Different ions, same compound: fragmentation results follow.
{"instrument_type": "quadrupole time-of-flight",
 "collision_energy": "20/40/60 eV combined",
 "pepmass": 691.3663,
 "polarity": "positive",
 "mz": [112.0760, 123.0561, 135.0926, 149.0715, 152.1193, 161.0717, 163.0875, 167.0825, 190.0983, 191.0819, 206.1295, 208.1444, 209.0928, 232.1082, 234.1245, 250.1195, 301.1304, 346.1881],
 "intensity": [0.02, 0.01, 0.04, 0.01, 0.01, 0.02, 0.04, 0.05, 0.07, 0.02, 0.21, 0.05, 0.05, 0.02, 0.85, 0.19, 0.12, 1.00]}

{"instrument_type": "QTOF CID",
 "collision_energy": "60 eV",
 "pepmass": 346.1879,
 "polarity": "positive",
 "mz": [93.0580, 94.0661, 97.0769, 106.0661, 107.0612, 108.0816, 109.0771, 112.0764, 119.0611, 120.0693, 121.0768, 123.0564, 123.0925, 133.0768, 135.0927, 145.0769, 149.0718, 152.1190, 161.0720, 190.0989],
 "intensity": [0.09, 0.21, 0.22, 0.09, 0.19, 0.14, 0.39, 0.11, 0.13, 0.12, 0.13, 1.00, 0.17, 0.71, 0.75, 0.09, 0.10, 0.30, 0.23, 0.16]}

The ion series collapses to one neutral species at 345.1795 from 691.3663 as [2M+H]+, 345.1806 from 346.1879 as [M+H]+.
What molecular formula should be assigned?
C17H23N5O3
Fragmentation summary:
from the [M+H]+ precursor, 152.1190 C8H14N3+; 135.0927 C8H11N2+; 133.0768 C8H9N2+; 123.0564 C6H7N2O+; 109.0771 C6H9N2+
SMILES:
Cc1c(C2C(C(=O)Nc3c(C)noc3C)CC(=O)N2CC)cnn1C
